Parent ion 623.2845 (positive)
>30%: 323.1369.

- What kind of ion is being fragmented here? [2M+Na]+
- Provide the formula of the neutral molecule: C17H20N2O3
- MS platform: Bruker timsTOF Pro 2
- Energy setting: 60 eV
- CCS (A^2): 228.9
